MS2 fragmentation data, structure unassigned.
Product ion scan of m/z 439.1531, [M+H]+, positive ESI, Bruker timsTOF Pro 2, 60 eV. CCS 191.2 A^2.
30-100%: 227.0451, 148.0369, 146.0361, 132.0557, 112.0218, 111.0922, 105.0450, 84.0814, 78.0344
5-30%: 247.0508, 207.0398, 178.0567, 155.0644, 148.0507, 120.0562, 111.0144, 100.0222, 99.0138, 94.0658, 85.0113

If [M+H]+ is correct, the neutral compound is 439.1531 - 1.0073 = 438.1458 Da.
Taking C19H21F3N6OS from the 255 candidates at 10 ppm (+2.0 ppm error, RDBE 11).
Going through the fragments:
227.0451 C10H9F2N2S+, loss of C9H13FN4O
148.0369 C6H5F3N+, loss of C13H17N5OS
146.0361 C7H4N3O+, loss of C12H18F3N3S
132.0557 C7H6N3+, loss of C12H16F3N3OS
120.0562 C6H6N3+, loss of C13H16F3N3OS
112.0218 C5H6NS+, loss of C14H16F3N5O
78.0344 C5H4N+, loss of C14H18F3N5OS
Output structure CN(C)Cc1cnc(CN2CCC(c3nc(-c4cccnc4)no3)(C(F)(F)F)C2)s1, formula C19H21F3N6OS.
Because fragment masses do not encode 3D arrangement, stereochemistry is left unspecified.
